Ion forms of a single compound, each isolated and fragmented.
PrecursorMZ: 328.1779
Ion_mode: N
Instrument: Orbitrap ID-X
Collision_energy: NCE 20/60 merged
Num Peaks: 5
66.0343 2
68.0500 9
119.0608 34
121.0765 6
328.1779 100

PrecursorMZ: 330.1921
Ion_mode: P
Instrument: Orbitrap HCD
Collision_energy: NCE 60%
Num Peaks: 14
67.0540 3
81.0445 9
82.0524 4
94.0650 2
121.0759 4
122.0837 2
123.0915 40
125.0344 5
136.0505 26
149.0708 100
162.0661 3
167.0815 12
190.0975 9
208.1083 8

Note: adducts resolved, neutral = 329.1852 from 328.1779 as [M-H]-, 329.1848 from 330.1921 as [M+H]+.
Suggest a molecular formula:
C17H23N5O2
Which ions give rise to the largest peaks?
from the [M+H]+ precursor, 190.0975 C10H12N3O+, 149.0708 C8H9N2O+, 136.0505 C6H6N3O+, 123.0915 C7H11N2+, 81.0445 C4H5N2+
Translate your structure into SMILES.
Cn1nc(C2CCCOC2)cc1NC(=O)c1cnc2n1CCCC2
Which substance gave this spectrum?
N-[1-methyl-3-(oxan-3-yl)-1H-pyrazol-5-yl]-5H,6H,7H,8H-imidazo[1,2-a]pyridine-3-carboxamide
